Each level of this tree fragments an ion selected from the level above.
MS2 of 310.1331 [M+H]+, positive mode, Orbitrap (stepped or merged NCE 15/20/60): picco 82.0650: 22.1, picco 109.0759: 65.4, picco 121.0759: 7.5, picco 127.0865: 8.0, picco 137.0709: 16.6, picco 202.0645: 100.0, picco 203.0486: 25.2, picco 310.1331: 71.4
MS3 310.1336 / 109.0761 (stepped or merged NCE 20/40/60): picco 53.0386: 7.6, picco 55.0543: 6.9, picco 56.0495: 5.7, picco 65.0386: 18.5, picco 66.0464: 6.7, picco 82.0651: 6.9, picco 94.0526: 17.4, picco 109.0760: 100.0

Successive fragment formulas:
C13H20N5O2S+, minus C7H11N3O2S gives C6H9N2+
FORMULA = C13H19N5O2S
SMILES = C(C)c1cc(CNS(=O)(=O)c2cn3c(n2)CCCC3)[nH]n1
